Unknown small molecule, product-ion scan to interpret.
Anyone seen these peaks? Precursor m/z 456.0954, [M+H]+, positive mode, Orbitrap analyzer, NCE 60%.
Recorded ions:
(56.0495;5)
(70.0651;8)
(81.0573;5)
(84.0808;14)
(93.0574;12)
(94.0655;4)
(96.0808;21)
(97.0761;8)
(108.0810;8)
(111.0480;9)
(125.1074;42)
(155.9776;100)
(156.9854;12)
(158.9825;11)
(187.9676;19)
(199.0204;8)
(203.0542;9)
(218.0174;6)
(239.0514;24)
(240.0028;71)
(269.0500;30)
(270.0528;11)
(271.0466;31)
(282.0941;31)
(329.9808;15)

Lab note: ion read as [M+H]+, so M = 456.0954 - 1.0073 = 455.0881 Da.
How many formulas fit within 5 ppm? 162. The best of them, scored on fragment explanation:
C20H20ClF2N3O3S -0.2 ppm, 100%
C19H20F2N3O4PS +0.2 ppm, 100%
C12H16ClF2N9O6 +0.2 ppm, 100%
C10H18ClF4N9O3S +0.7 ppm, 95%
C21H18FN5O2S2 -1.0 ppm, 96%
Fragment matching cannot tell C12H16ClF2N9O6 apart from C20H20ClF2N3O3S; the correct formula is C20H20ClF2N3O3S (-0.2 ppm, RDBE 11).
Annotated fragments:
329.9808 C13H7ClF2NO3S+, loss of C7H14N2
125.1074 C7H13N2+, loss of C13H8ClF2NO3S
97.0761 C5H9N2+, loss of C15H12ClF2NO3S
96.0808 C6H10N+, loss of C14H11ClF2N2O3S
93.0574 C6H7N+, loss of C14H14ClF2N2O3S
84.0808 C5H10N+, loss of C15H11ClF2N2O3S
70.0651 C4H8N+, loss of C16H13ClF2N2O3S; pyrrolinium (proline/pyrrolidine immonium)
Output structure O=C(c1cc(S(=O)(=O)Nc2ccccc2F)c(F)cc1Cl)N1CCN2CCCC2C1, formula C20H20ClF2N3O3S.
Based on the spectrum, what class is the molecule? Benzene and substituted derivatives / Sulfanilides
